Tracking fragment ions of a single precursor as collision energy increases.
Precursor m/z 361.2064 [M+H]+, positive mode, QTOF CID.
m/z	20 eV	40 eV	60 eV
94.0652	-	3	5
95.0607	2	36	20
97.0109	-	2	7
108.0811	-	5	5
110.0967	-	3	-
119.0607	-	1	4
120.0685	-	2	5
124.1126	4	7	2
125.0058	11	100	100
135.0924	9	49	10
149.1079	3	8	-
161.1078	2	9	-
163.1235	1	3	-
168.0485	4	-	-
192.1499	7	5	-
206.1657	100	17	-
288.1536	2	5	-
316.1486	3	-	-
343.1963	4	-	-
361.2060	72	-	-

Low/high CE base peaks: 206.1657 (C12H20N3+) / 125.0058 (C6H5OS+).
- Give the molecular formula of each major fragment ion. 206.1657 C12H20N3+, 135.0924 C8H11N2+, 125.0058 C6H5OS+, 95.0607 C5H7N2+
- Molecular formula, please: C19H28N4OS
- Write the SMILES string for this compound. CCN1CCCC(CN(C)C(=O)c2sccc2C)C1c1cnn(C)c1
